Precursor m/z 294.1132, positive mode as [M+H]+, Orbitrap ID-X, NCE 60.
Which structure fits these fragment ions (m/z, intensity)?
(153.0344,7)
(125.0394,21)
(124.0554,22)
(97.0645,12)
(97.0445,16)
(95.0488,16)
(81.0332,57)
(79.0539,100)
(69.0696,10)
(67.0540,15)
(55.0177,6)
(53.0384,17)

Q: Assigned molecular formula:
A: C15H16FNO4
Q: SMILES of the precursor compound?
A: C(=O)(NC(C(=O)O)c1ccccc1F)C1CC2CCC1O2
